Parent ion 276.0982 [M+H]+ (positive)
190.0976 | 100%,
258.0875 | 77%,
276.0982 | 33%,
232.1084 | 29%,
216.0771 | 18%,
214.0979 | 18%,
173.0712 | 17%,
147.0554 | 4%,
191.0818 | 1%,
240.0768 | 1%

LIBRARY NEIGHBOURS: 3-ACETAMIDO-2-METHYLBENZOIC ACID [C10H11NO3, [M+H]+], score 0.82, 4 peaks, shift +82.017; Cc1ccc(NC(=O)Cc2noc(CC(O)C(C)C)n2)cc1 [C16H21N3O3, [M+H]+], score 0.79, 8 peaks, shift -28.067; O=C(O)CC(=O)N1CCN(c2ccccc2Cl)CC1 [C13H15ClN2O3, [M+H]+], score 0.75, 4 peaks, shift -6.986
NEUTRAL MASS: 275.0906
FORMULA: C13H13N3O4
SMILES: CC(NC(=O)CC(=O)O)c1nc(=O)c2ccccc2[nH]1
INSTRUMENT: Orbitrap ID-X
COLLISION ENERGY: NCE 20
